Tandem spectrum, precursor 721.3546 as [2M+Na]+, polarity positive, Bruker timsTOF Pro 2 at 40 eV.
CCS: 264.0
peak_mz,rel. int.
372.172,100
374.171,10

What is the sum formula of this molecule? C18H27N3O2S
Exercise: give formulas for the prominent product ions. 372.172 C18H27N3NaO2S+
